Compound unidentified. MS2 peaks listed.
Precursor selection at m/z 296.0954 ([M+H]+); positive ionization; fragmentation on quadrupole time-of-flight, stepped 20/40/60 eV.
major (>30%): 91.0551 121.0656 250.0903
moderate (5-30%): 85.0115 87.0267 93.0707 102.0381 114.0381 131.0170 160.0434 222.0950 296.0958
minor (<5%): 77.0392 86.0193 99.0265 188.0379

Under [M+H]+, neutral M equals 296.0954 - 1.0073 = 295.0881 Da.
Candidates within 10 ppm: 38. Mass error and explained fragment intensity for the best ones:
C14H17NO4S +1.0 ppm, 100%
C11H18FNO5S -2.9 ppm, 100%
C9H18ClN5O2S +3.9 ppm, 100%
C8H18N5O3PS +4.5 ppm, 100%
Tie-break: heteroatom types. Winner C14H17NO4S (+1.0 ppm, RDBE 7); runner-up C11H18FNO5S needs more element kinds.
Fragments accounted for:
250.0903 C13H16NO2S+, loss of formic acid (or H2O + CO) (CH2O2)
222.0950 C12H16NOS+, loss of C2H2O3
160.0434 C6H10NO2S+, loss of C8H8O2
121.0656 C8H9O+, loss of C6H9NO3S
114.0381 C5H8NS+, loss of C9H10O4
91.0551 C7H7+, loss of C7H11NO4S
85.0115 C4H5S+, loss of C10H13NO4
Assigned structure Cc1ccccc1OCC(=O)NC1(C(=O)O)CCSC1; molecular formula C14H17NO4S.
